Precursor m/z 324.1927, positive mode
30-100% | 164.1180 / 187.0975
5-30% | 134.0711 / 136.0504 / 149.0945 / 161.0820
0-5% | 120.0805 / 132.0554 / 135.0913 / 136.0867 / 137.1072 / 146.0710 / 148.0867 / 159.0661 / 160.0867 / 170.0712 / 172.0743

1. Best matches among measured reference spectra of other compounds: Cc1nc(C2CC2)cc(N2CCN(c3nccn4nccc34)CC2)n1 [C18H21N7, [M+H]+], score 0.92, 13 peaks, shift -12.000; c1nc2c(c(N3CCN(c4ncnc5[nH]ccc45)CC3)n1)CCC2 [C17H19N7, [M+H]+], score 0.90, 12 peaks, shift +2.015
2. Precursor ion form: [M+H]+
3. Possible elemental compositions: C9H25N9O2S (+0.7 ppm), C9H22F5N7 (-0.8 ppm), C17H21N7 (-1.3 ppm), C15H30ClNO4 (-2.8 ppm), C14H30FN3S2 (-3.4 ppm); 12 CHNOPSFCl formulas within 5 ppm
4. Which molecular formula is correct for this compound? C17H21N7
5. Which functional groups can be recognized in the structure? piperazine, pyrazole, pyrimidine
6. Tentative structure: CCc1c(C)ncnc1N1CCN(c2nccn3nccc23)CC1
7. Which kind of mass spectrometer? Orbitrap ID-X
8. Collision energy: NCE 60%
